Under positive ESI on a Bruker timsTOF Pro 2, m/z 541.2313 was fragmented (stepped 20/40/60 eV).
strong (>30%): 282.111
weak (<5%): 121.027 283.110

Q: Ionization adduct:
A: [2M+Na]+
Q: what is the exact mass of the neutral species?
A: 259.1208
Q: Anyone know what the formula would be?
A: C15H17NO3
Q: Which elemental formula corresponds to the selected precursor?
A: C30H34N2NaO6+
Q: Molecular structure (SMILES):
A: CN(Cc1cc2ccccc2o1)CC1CCOC1=O
